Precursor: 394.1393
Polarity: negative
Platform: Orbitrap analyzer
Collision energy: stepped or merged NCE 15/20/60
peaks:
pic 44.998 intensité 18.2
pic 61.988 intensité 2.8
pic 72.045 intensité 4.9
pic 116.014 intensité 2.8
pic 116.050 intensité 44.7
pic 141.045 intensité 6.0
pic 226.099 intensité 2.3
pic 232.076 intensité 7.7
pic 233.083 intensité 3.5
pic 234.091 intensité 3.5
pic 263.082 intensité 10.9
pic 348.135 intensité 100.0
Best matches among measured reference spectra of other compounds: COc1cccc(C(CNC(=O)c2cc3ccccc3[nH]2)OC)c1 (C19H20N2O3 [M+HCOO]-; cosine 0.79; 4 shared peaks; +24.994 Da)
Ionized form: [M+HCOO]-
Theoretical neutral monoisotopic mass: 349.1426
Which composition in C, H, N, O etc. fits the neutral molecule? C20H19N3O3
Predicted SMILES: CNC(=O)C1Cc2c([nH]c3ccccc23)C(c2ccc3c(c2)OCO3)N1
